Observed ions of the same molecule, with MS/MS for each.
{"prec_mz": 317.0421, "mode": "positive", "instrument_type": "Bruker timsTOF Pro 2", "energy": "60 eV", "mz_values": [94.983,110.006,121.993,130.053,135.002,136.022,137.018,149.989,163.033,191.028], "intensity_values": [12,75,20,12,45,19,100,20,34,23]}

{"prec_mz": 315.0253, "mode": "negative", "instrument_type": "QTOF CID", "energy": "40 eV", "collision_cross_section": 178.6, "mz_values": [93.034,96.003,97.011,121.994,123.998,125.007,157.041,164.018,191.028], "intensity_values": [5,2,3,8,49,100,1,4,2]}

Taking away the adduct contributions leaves 316.0348 from 317.0421 as [M+H]+; 316.0326 from 315.0253 as [M-H]-.
1. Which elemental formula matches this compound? C15H12N2O2S2
2. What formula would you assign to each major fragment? from the [M-H]- precursor, 164.018 C8H6NOS-; 125.007 C6H5OS-; 123.998 C6H4OS-; 121.994 C5H2N2S-; 93.034 C6H5O-
3. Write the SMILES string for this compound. N#Cc1ccsc1N1CCC(Sc2ccccc2O)C1=O
